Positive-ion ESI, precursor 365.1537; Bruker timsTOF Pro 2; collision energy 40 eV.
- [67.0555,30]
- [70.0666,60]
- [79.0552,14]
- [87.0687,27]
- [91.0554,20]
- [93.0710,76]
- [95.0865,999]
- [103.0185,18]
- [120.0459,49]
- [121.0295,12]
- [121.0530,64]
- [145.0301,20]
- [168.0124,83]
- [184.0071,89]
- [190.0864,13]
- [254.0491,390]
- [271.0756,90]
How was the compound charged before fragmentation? [M+H]+
Give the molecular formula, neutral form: C18H24N2O4S
Parent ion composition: C18H25N2O4S+
Exercise: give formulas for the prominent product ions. 271.0756 C11H15N2O4S+; 254.0491 C11H12NO4S+; 184.0071 C7H6NO3S+; 168.0124 C7H6NO2S+; 95.0865 C7H11+
Inferred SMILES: CN(C)C(=O)CS(=O)(=O)c1ccc(C(=O)N2C3CCC2(C)CC3)cc1
Known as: N,N-dimethyl-2-(4-{1-methyl-7-azabicyclo[2.2.1]heptane-7-carbonyl}benzenesulfonyl)acetamide
